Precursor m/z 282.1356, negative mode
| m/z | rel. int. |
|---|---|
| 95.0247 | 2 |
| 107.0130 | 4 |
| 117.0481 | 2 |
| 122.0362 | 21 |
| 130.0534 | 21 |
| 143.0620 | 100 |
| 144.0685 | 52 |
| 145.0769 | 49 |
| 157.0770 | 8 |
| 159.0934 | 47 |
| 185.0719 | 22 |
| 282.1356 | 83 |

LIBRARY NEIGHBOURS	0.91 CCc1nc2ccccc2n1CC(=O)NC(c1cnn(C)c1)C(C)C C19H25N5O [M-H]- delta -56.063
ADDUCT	[M-H]-
NEUTRAL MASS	283.1433
CANDIDATE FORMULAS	C15H17N5O (-1.5 ppm), C7H19ClFN9 (-2.5 ppm), C12H26FNOS2 (-3.9 ppm), C8H22N5O4P (+6.8 ppm), C11H25NO5S (-8.7 ppm); 16 CHNOPSFCl formulas within 10 ppm
FORMULA	C15H17N5O
PRECURSOR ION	C15H16N5O-
FRAGMENTS	185.0719 C11H9N2O-; 159.0934 C10H11N2-; 145.0769 C9H9N2-; 144.0685 C9H8N2-; 143.0620 C9H7N2-
SMILES	CCc1nc2ccccc2n1CC(=O)Nc1cnn(C)c1
INSTRUMENT	Bruker timsTOF Pro 2
COLLISION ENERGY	20/40/60 eV combined
CCS	172.5
